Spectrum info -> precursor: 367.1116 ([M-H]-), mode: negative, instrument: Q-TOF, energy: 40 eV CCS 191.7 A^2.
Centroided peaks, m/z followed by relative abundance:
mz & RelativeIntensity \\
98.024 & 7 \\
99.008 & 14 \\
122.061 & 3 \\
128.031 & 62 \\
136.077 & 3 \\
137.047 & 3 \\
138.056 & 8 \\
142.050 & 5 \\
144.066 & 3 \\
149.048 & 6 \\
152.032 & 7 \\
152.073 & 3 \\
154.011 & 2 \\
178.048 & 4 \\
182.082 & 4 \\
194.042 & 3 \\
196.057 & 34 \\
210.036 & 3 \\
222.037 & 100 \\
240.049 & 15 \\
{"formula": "C17H18F2N2O5", "smiles": "C1(=O)CC(C(=O)N2CCOC(CC(=O)O)C2)CN1c1cc(F)cc(F)c1", "name": "2-{4-[1-(3,5-difluorophenyl)-5-oxopyrrolidine-3-carbonyl]morpholin-2-yl}acetic acid"}
